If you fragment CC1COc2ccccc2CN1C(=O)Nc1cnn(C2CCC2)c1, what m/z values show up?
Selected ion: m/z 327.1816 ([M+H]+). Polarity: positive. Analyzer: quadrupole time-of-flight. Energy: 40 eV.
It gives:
**Big peaks (30-100%)** 164.0818,146.0602,122.0358,110.0355,107.0491,164.1073,167.0935,186.0562
